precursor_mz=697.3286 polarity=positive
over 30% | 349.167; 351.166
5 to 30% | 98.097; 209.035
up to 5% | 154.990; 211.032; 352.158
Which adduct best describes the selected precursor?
[2M+H]+
Assigned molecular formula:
C19H25ClN2O2
Top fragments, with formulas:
349.167 C19H26ClN2O2+; 98.097 C6H12N+
Identify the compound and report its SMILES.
CN1C2CCC1CN(C(=O)c1ccc(OC3CCC3)cc1Cl)CC2
Instrument:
Bruker timsTOF Pro 2
Which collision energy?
stepped 20/40/60 eV
CCS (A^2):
280.2
